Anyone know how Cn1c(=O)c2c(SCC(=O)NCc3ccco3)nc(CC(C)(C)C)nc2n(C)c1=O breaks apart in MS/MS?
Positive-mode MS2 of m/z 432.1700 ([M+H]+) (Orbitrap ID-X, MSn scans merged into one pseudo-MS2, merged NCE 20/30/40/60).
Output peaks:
251.060: 1000
279.055: 700
335.117: 334
107.024: 295
307.122: 218
194.038: 160
81.033: 130
69.045: 121
319.122: 102
165.012: 85
98.006: 84
82.029: 64
205.072: 54
83.990: 51
207.088: 50
153.012: 48
223.065: 41
255.055: 40
237.044: 38
79.029: 37
